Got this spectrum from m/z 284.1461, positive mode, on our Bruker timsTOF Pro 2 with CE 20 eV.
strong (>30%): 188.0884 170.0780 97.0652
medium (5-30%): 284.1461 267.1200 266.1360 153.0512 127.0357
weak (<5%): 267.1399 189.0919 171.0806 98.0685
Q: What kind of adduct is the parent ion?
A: [M+H]+
Q: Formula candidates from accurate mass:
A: C8H19F2N7S (-0.9 ppm), C15H19F2NO2 (+1.5 ppm), C18H21NS (-2.3 ppm); 17 CHNOPSFCl formulas within 10 ppm
Q: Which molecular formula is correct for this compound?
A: C15H19F2NO2
Q: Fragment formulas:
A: 267.1200 C15H17F2O2+, 266.1360 C15H18F2NO+, 188.0884 C9H12F2NO+, 170.0780 C9H10F2N+, 153.0512 C9H7F2+, 127.0357 C7H5F2+, 97.0652 C6H9O+
Q: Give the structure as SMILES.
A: CC1(C)CC1C(=O)NCC(O)Cc1ccc(F)cc1F
Q: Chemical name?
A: (1S)-N-[3-(2,4-difluorophenyl)-2-hydroxypropyl]-2,2-dimethylcyclopropane-1-carboxamide
